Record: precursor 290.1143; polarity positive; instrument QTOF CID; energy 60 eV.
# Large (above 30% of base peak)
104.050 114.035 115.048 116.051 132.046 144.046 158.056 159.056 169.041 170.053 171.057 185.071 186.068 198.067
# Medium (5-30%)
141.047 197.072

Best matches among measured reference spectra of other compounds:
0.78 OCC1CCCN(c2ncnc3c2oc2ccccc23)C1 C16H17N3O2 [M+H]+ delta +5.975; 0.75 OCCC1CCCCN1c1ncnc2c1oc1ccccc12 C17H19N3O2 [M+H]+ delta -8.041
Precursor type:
[M+H]+
Formula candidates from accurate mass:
C8H21Cl2N5O2 (-0.7 ppm), C14H15N3O4 (+2.7 ppm), C11H19N3O4S (-9.0 ppm), C7H20FN5O2S2 (+9.6 ppm); 33 CHNOPSFCl formulas within 10 ppm
What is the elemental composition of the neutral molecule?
C14H15N3O4
Notes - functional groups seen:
alcohol, benzene ring, furan, pyrimidine
Putative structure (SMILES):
OCC(O)(CO)CNc1ncnc2c1oc1ccccc12
